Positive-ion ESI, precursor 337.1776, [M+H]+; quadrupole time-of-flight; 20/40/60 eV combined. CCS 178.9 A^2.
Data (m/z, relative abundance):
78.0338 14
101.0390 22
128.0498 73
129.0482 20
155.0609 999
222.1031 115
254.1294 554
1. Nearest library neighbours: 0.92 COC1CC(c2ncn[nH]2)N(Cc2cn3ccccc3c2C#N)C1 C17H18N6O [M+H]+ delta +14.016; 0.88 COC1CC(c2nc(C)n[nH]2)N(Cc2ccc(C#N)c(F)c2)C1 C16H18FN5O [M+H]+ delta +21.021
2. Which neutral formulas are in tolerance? C15H29FN2OS2 (-0.6 ppm), C20H23F3O (+0.7 ppm), C18H20N6O (+1.4 ppm); 41 CHNOPSFCl formulas within 10 ppm
3. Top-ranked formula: C18H20N6O
4. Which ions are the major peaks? 254.1294 C15H16N3O+, 222.1031 C14H12N3+, 155.0609 C10H7N2+, 128.0498 C9H6N+
5. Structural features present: methoxy, tertiary amine, nitrile, pyridine, pyrrolidine
6. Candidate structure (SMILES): COC1CC(c2nncn2C)N(Cc2cn3ccccc3c2C#N)C1
7. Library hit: 2-{[(2S,4R)-4-methoxy-2-(4-methyl-4H-1,2,4-triazol-3-yl)pyrrolidin-1-yl]methyl}indolizine-1-carbonitrile
